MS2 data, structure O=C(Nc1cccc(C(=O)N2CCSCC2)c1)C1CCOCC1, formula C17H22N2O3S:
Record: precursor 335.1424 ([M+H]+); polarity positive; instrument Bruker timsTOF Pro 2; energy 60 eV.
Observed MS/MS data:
strong (>30%): 85.065 92.050 67.055
medium (5-30%): 120.044 232.097 143.073 83.049 130.065
CCS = 186.4
